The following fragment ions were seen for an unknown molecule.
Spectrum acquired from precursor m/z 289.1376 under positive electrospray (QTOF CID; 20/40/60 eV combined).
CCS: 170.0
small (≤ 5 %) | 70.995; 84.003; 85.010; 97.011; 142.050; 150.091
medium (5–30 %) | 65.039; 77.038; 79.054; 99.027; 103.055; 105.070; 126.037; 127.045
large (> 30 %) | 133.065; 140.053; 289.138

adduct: [M+H]+
formula: C16H20N2OS
smiles: CCc1ccc(C(=O)NCCc2sc(C)nc2C)cc1
